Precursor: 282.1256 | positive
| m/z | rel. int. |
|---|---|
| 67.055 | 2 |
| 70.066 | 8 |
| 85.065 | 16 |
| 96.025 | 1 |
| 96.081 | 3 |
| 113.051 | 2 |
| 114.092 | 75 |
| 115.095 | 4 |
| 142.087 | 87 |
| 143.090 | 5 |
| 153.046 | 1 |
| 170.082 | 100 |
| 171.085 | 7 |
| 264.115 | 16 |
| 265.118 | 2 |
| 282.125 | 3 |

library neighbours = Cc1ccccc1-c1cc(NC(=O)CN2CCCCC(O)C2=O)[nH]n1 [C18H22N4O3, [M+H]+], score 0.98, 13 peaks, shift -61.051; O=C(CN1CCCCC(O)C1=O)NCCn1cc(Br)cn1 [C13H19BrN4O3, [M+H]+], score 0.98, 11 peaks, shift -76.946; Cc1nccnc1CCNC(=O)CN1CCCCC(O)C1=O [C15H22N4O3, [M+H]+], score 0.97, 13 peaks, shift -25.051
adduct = [M+H]+
neutral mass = 281.1176
candidate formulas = C15H20ClNO2 (+0.2 ppm), C13H16FN3O3 (+2.7 ppm), C10H21Cl2N5 (+3.3 ppm), C8H19N5O4S (+9.1 ppm); 22 CHNOPSFCl formulas within 10 ppm
formula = C13H16FN3O3
precursor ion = C13H17FN3O3+
fragments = 264.115 C13H15FN3O2+; 170.082 C8H12NO3+; 142.087 C7H12NO2+; 114.092 C6H12NO+; 85.065 C5H9O+; 70.066 C4H8N+
neutral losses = H2O (water) to 264.115
groups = amide, lactam, alcohol, pyridine, aryl fluoride
smiles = C1CCC(O)C(=O)N(CC(=O)Nc2ccc(F)cn2)C1
instrument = Bruker timsTOF Pro 2
collision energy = stepped 20/40/60 eV
